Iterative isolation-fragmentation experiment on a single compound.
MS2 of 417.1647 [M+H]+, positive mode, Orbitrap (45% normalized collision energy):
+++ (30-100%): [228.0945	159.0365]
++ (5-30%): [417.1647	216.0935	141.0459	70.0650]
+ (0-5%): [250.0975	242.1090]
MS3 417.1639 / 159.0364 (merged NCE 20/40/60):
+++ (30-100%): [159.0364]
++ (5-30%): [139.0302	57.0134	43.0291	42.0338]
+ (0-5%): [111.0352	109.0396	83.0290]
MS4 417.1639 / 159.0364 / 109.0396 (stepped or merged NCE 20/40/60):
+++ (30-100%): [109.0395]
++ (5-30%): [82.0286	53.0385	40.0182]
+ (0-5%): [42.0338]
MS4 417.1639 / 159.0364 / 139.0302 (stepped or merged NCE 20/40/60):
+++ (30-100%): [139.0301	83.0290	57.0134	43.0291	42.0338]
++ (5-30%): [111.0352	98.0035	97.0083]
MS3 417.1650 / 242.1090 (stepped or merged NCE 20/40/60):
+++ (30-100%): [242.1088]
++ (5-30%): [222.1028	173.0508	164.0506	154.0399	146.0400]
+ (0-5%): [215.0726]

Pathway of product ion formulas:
C20H20F3N6O+, minus C14H15FN4 gives C6H5F2N2O+, minus CF2 gives C5H5N2O+
C20H20F3N6O+, minus C14H15FN4 gives C6H5F2N2O+, minus FH gives C6H4FN2O+
C20H20F3N6O+, minus C6H7F2N3O gives C14H13FN3+
1. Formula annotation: C20H19F3N6O
2. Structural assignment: Cn1cc(C(=O)N2CCN(c3ncnc(-c4ccccc4)c3F)CC2)c(C(F)F)n1
